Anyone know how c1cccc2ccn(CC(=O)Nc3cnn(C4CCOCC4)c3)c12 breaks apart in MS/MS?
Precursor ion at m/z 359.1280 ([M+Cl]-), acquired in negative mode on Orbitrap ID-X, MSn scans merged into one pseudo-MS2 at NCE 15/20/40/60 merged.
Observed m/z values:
323.1512   100.0 <C18H19N4O2->
108.0204   45.7 <C4H2N3O->
132.0567   24.7 <C7H6N3->
359.1296   17.1
313.0764   12.4
116.0507   10.7 <C8H6N->
